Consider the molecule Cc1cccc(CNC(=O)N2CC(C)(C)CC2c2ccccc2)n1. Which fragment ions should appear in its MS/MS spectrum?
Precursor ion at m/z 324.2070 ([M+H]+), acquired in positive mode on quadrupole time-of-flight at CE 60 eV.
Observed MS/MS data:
#m/z I
77.040 23
79.055 25
91.055 62
103.056 5
105.071 5
106.066 100
115.055 21
117.071 52
129.071 6
131.086 5
149.072 4
